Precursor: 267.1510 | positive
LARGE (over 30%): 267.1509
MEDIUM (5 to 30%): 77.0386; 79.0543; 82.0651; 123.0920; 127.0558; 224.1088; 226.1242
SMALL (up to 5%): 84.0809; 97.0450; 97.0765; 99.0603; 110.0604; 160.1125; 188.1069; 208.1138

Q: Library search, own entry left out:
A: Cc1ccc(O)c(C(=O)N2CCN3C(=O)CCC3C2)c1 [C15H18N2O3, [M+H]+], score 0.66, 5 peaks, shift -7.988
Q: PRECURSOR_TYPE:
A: [M+H-CH3OH]+
Q: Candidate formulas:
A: C15H23FN2O3 (+2.2 ppm), C11H22N8S (+3.8 ppm), C13H20F2N6 (-6.1 ppm), C23H22 (-7.4 ppm), C10H26N4O4S (+8.3 ppm); 25 CHNOPSFCl formulas within 10 ppm
Q: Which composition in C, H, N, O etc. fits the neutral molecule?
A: C15H23FN2O3
Q: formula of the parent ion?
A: C14H20FN2O2+
Q: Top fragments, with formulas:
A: 226.1242 C12H17FNO2+, 224.1088 C12H15FNO2+, 127.0558 C7H8FO+, 79.0543 C6H7+, 77.0386 C6H5+
Q: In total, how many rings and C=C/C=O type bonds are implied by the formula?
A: 5
Q: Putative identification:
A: 1-(2-cyclopentylidene-2-fluoroacetyl)-2-(methoxymethyl)-N-methylpyrrolidine-2-carboxamide
Q: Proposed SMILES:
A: O=C(NC)C1(COC)CCCN1C(=O)C(F)=C1CCCC1
Q: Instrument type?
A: Bruker timsTOF Pro 2
Q: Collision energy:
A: stepped 20/40/60 eV
Q: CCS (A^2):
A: 159.4
